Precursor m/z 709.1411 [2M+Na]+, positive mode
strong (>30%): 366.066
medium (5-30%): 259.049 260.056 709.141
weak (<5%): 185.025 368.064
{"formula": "C14H18ClN3O3S", "instrument": "Bruker timsTOF Pro 2", "collision_energy": "stepped 20/40/60 eV", "ccs": "239.3"}
